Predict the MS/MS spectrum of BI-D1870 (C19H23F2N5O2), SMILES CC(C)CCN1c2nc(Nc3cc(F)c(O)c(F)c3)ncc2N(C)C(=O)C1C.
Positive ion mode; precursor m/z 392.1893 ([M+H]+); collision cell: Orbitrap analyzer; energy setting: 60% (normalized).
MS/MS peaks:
BIG PEAKS: 322.1114. MID-SIZE PEAKS: 264.0692, 278.0855, 294.1166, 306.0802, 307.0881, 320.0957, 321.1034.
